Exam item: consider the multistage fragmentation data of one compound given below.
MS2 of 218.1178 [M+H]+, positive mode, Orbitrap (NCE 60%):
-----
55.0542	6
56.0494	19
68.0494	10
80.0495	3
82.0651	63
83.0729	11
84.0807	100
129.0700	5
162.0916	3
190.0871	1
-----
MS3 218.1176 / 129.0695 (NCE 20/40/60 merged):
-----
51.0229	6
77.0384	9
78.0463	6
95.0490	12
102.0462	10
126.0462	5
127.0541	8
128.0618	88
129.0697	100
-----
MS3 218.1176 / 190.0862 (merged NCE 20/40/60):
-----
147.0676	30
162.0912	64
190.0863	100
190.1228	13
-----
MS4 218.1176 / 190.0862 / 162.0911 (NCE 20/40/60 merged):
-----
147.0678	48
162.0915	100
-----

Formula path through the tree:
C13H16NO2+, minus C3H7NO2 gives C10H9+
C13H16NO2+, minus C2H4 gives C11H12NO2+, minus CO gives C10H12NO+
Q: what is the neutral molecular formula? C13H15NO2
Structure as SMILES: O=C1C=C2C=CC3CC2(O1)C1CCCCN31
Reported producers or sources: Flueggea suffruticosa, Flueggea virosa and others
